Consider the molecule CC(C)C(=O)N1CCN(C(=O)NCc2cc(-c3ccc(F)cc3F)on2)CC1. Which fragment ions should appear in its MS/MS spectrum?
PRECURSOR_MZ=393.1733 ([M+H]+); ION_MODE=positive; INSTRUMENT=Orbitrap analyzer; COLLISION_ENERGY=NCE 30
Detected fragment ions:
43.0542 3
71.0490 3
87.0915 100
113.0708 27
157.1334 28
201.1232 2
212.0518 4
237.0471 10
